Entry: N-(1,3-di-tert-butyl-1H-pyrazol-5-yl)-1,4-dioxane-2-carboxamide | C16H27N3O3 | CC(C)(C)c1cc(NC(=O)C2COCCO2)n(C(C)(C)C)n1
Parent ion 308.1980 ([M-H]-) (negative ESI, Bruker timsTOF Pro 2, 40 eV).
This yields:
#m/z (Th) | Rel. Int. | Ion
138.104 | 100 | C7H12N3-
208.110 | 40 | C10H14N3O2-
164.083 | 37 | C8H10N3O-
252.134 | 13 | C12H18N3O3-
208.115 | 12 | 
150.103 | 4 | C8H12N3-
69.001 | 3 | 
